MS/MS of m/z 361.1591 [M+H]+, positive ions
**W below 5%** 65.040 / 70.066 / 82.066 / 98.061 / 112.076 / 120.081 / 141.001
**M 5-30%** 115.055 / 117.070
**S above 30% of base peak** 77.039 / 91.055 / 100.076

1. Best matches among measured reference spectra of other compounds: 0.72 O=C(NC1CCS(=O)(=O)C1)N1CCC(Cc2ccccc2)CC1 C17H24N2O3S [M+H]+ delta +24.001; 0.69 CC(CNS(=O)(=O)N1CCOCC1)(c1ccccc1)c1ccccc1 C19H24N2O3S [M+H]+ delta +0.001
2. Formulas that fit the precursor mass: C24H21FO2 (-2.0 ppm), C11H26ClFN6O2S (+2.1 ppm), C19H24N2O3S (+2.9 ppm); 85 CHNOPSFCl formulas within 10 ppm
3. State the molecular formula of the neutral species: C19H24N2O3S
4. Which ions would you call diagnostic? 100.076 = methylene-morpholinium, 91.055 = benzyl/tropylium, 77.039 = phenyl
5. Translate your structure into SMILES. O=S(=O)(NC(Cc1ccccc1)CN1CCOCC1)c1ccccc1
6. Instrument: Bruker timsTOF Pro 2
7. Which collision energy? 60 eV
8. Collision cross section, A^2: 181.1
